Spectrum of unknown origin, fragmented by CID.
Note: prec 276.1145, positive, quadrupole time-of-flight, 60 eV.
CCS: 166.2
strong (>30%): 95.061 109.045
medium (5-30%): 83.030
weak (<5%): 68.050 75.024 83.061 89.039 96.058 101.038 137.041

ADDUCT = [M+H]+
FORMULA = C14H14FN3O2
SMILES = Cn1cc(CNC(=O)C2Cc3cc(F)ccc3O2)cn1
